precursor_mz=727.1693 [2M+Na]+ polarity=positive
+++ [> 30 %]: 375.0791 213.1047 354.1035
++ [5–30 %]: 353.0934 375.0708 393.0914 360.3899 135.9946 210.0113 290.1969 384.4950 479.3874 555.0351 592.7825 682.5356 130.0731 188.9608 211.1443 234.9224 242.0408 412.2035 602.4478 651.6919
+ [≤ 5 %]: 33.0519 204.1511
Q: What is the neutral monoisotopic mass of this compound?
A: 352.0893
Q: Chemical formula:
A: C16H17FN2O4S
Q: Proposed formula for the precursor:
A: C32H34F2N4NaO8S2+
Q: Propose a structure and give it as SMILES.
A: CNS(=O)(=O)c1cc(C(=O)N(Cc2cccc(F)c2)C2CC2)co1
Q: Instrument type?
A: Bruker timsTOF Pro 2
Q: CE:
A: stepped 20/40/60 eV
Q: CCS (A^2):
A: 292.3
